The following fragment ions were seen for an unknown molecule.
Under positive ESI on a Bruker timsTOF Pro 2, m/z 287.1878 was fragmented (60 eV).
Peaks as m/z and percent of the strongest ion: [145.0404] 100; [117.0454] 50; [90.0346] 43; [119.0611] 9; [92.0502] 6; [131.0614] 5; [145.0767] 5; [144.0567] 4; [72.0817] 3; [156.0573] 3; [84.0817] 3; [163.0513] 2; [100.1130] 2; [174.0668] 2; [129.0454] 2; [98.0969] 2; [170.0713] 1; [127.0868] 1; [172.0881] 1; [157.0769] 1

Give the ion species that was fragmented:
[M+H]+
PRECURSOR_FORMULA:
C16H23N4O+
Neutral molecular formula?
C16H22N4O
Compound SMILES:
CCCN1CCCN(C(=O)c2nc3ccccc3[nH]2)CC1
